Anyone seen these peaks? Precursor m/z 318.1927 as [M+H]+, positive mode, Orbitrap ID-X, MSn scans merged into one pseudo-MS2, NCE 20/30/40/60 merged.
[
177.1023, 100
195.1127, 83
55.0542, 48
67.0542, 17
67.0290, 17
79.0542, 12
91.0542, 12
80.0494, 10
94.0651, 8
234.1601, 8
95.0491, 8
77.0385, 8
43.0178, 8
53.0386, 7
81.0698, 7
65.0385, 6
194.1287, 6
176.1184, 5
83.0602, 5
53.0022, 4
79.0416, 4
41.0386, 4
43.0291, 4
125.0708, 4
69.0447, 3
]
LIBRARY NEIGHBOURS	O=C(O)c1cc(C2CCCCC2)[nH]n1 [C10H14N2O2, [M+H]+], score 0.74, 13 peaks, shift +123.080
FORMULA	C16H23N5O2
SMILES	C1CCCCC1c1cc(C(=O)NC(C)(C)c2noc(C)n2)n[nH]1
